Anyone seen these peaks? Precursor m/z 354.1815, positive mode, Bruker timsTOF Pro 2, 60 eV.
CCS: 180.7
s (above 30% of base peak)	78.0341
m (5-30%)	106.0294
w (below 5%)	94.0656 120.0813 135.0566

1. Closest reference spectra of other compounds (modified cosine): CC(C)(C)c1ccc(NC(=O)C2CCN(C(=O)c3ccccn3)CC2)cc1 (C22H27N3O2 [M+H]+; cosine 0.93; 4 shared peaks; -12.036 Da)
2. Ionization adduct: [M+H]+
3. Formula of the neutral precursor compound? C20H23N3O3
4. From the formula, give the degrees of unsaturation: 11
5. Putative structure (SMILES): O=C(Nc1ccc(CCO)cc1)C1CCN(C(=O)c2ccccn2)CC1
